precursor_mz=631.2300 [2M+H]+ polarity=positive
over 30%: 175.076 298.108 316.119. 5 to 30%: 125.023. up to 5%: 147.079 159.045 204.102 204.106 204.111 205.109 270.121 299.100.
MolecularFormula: C17H17NO5. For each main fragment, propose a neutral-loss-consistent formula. 316.119 C17H18NO5+; 298.108 C17H16NO4+; 175.076 C11H11O2+. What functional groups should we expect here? carboxylic acid; amide; benzene ring; furan. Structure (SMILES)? CC1(C)Cc2ccc(C(=O)NCc3ccc(C(=O)O)o3)cc2O1. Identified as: 5-{[(2,2-dimethyl-2,3-dihydro-1-benzofuran-6-yl)formamido]methyl}furan-2-carboxylic acid. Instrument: Bruker timsTOF Pro 2. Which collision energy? 40 eV. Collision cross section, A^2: 244.3.
